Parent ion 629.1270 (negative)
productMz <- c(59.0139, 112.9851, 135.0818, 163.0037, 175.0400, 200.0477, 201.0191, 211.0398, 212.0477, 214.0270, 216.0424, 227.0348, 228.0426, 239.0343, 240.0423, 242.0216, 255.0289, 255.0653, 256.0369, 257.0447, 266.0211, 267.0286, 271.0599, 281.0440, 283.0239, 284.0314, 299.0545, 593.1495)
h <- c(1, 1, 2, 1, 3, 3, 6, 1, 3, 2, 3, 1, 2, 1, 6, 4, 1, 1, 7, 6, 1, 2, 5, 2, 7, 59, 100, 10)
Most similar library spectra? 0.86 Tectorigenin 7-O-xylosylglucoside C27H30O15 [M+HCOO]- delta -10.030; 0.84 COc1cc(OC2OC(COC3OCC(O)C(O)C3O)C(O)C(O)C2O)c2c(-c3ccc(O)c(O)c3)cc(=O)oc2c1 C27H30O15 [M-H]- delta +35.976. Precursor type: [M+Cl]-. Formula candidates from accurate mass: C15H29F6N8O6PS (+0.6 ppm), C27H30O15 (-1.5 ppm), C21H29ClF2N8O6S (-1.9 ppm), C31H31ClN2O6S (-2.6 ppm); 449 CHNOPSFCl formulas within 5 ppm. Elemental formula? C27H30O15. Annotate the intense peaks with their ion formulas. 593.1495 C27H29O15-, 283.0239 C15H7O6-, 257.0447 C14H9O5-, 256.0369 C14H8O5-, 201.0191 C11H5O4-. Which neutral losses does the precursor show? ClH (hydrogen chloride) to 593.1495. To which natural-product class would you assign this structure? Shikimates and Phenylpropanoids > Coumarins. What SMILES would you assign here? COc1cc(OC2OC(COC3OCC(O)(CO)C3O)C(O)C(O)C2O)c2c(-c3ccc(O)c(O)c3)cc(=O)oc2c1. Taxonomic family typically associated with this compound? Rubiaceae. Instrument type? Orbitrap ID-X. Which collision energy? merged NCE 15/20/60.
